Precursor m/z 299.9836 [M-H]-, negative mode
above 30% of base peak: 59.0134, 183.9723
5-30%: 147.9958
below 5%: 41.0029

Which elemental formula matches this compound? C12H9Cl2NO4. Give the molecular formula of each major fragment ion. 183.9723 C8H4Cl2N-; 147.9958 C8H3ClN-; 59.0134 C2H3O2-; 41.0029 C2HO-. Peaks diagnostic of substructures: 59.0134 = acetate or sugar cross-ring ion. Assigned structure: O=C(O)CCc1c(C(=O)O)[nH]c2cc(Cl)cc(Cl)c12. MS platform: Orbitrap ID-X. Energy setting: NCE 60.
